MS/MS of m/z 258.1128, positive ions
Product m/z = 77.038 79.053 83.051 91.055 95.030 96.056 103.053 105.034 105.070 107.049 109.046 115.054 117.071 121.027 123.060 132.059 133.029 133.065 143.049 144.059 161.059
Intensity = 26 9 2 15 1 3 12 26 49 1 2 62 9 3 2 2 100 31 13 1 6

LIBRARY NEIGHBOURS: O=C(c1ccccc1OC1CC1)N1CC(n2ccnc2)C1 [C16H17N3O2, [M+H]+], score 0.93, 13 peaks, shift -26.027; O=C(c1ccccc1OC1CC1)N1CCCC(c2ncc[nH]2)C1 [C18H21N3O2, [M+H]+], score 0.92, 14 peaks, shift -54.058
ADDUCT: [M+H-CH3OH]+
NEUTRAL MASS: 289.1314
FORMULA: C16H19NO4
SMILES: COC(=O)C1(CNC(=O)c2ccccc2OC2CC2)CC1
INSTRUMENT: Bruker timsTOF Pro 2
COLLISION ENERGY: 40 eV
CCS: 157.5
